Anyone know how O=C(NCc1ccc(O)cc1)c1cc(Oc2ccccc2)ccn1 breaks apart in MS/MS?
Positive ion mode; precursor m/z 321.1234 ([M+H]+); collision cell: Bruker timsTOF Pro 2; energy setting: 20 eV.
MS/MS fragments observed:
tall (>30%): [215.0823]
medium (5-30%): [107.0494 / 198.0556]
short (<5%): [170.0607]
